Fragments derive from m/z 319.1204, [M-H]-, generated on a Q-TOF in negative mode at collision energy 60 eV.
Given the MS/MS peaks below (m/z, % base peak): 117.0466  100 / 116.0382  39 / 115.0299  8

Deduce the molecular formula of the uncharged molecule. C18H16N4O2. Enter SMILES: O=C(Nc1ccc(NC(=O)C2CC2)cc1)c1ccc2[nH]cnc2c1.
